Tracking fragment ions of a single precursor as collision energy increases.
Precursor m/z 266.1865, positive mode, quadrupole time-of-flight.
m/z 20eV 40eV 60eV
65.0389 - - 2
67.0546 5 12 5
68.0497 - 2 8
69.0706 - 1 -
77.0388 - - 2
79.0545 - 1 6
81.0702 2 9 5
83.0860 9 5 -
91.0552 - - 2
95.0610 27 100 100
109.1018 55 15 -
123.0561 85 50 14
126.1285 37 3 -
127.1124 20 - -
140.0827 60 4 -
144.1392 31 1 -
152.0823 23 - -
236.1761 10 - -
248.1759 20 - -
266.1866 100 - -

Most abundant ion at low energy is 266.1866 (C14H24N3O2+); at high energy it is 95.0610 (C5H7N2+).
- How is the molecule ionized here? [M+H]+
- For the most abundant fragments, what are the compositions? 248.1759 C14H22N3O+, 152.0823 C7H10N3O+, 144.1392 C8H18NO+, 140.0827 C6H10N3O+, 127.1124 C8H15O+, 126.1285 C8H16N+, 123.0561 C6H7N2O+, 109.1018 C8H13+
- Identify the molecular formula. C14H23N3O2
- Annotation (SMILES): CC(C)C1OCCC1CNC(=O)Cc1cnn(C)c1
